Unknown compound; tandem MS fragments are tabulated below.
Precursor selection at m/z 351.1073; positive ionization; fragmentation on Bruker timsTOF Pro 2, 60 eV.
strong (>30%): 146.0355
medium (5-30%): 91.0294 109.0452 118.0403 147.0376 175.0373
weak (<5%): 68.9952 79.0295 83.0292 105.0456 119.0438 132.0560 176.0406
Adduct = [M+H]+
Formula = C16H13F3N4O2
Groups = amide; benzene ring; pyrazole; pyrimidine; trifluoromethyl
Smiles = CN(Cc1ccc(OC(F)(F)F)cc1)C(=O)c1cnn2cccnc12
Name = N-methyl-N-{[4-(trifluoromethoxy)phenyl]methyl}pyrazolo[1,5-a]pyrimidine-3-carboxamide
